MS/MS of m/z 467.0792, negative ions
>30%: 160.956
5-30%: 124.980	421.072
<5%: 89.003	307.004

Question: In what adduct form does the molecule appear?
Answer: [M+HCOO]-
Question: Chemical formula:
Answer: C20H20Cl2N2O4
Question: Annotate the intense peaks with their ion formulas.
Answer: 421.072 C20H19Cl2N2O4-, 160.956 C6H3Cl2O-, 124.980 C6H2ClO-
Question: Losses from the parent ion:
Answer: CH2O2 (formic acid from the adduct) to 421.072
Question: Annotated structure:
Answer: CN1C(=O)C(C)(C)COc2cc(NC(=O)COc3ccc(Cl)cc3Cl)ccc21
Question: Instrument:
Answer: Orbitrap ID-X, MSn scans merged into one pseudo-MS2
Question: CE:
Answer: stepped or merged NCE 15/20/40/60
